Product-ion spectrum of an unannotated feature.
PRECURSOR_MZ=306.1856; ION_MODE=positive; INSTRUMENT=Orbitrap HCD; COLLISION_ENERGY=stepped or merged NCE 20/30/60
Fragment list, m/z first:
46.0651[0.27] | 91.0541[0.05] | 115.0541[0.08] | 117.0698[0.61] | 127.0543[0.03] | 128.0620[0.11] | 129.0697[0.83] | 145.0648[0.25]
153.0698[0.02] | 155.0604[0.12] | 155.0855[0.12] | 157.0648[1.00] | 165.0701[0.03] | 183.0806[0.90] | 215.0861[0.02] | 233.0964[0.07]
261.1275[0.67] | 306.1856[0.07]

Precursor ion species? [M+H]+. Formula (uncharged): C21H23NO. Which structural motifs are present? tertiary amine, benzene ring. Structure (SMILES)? c1ccccc1C(CCOc1cccc2ccccc12)N(C)C. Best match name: Dapoxetine.
